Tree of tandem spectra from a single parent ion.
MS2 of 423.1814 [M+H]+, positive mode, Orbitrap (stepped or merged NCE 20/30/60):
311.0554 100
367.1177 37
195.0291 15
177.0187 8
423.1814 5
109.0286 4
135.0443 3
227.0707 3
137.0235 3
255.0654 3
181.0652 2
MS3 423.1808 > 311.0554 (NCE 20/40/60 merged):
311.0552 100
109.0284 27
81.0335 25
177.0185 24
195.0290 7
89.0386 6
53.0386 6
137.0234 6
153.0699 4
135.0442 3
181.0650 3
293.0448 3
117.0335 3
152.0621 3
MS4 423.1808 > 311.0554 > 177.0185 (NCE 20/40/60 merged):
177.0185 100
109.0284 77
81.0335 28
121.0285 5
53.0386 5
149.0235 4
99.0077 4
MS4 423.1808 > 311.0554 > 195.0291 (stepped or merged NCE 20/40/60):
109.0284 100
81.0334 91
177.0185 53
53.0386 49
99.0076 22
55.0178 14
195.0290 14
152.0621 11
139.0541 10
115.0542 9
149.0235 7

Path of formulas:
C25H27O6+ -(C8H16)-> C17H11O6+
Which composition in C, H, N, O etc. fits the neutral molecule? C25H26O6. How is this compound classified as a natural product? Shikimates and Phenylpropanoids / Isoflavonoids / Isoflavones. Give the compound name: 6,8-Diprenylorobol. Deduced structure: CC(C)=CCc1c(O)c(CC=C(C)C)c2occ(-c3ccc(O)c(O)c3)c(=O)c2c1O. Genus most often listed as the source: Millettia.
